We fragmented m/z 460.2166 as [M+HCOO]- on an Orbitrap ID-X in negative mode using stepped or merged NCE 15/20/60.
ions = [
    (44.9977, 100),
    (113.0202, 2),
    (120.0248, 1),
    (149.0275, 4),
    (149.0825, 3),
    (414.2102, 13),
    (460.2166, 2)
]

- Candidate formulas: C22H27F2N5O (+0.1 ppm), C14H29ClF3N9 (-0.6 ppm), C24H33NO3S (+0.7 ppm), C18H36Cl2FN3O2 (+3.7 ppm), C19H33F4NO2S (+3.8 ppm); 36 CHNOPSFCl formulas within 5 ppm
- Anyone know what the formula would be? C22H27F2N5O
- Putative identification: 3-{1-[6-(CYCLOPROPYLAMINO)PYRIMIDIN-4-YL]PIPERIDIN-4-YL}-N-[(2,5-DIFLUOROPHENYL)METHYL]PROPANAMIDE
- 2D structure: c1(N2CCC(CCC(=O)NCc3cc(F)ccc3F)CC2)cc(NC2CC2)ncn1
